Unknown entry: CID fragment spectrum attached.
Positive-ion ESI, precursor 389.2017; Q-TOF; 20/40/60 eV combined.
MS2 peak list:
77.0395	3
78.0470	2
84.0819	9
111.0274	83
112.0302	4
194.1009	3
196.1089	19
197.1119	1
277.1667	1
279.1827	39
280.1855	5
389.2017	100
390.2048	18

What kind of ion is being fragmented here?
[M+H]+
What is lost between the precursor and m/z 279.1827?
C6H6S
Do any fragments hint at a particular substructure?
84.0819 = tetrahydropyridinium (piperidine type)
What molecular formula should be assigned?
C20H28N4O2S
SMILES:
Cc1ccc(CN2CCCC(n3ncc(N4CCC(O)CC4)cc3=O)C2)s1
